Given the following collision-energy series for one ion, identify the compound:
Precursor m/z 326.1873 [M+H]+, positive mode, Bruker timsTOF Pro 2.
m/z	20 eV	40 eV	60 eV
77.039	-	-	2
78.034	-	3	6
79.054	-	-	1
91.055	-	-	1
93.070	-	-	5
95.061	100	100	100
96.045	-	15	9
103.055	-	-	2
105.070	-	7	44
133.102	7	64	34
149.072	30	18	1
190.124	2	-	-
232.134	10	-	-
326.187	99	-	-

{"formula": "C19H23N3O2", "smiles": "C(=O)(CCNC(=O)C(C)(C)c1ccc(C)cc1)Nc1ccncc1"}
